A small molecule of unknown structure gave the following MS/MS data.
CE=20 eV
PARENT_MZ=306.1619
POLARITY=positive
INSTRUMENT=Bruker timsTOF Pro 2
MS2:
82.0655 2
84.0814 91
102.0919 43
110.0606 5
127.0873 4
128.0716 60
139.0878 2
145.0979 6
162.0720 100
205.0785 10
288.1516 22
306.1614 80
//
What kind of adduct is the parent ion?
[M+H]+
Q: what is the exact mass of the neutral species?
305.1540
Precursor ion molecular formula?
C16H21FN3O2+
Fragment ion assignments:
288.1516 C16H19FN3O+, 162.0720 C10H9FN+, 128.0716 C6H10NO2+, 102.0919 C5H12NO+, 84.0814 C5H10N+
What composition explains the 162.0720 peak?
C10H9FN+
Losses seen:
H2O (water) to 288.1516
Assigned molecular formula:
C16H20FN3O2
What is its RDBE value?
8
Detected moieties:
alcohol, urea, benzene ring, indole, pyrrolidine, aryl fluoride
Annotation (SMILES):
CC1(O)CCN(C(=O)NCCc2c[nH]c3cc(F)ccc23)C1
